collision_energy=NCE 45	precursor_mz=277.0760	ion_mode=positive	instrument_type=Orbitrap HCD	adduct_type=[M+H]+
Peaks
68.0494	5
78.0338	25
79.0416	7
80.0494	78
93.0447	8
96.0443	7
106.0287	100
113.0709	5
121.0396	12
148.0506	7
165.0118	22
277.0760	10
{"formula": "C12H12N4O2S", "groups": "amide; pyridine", "smiles": "c1ccc(C(=O)Nc2nnc(C3CCOC3)s2)cn1"}
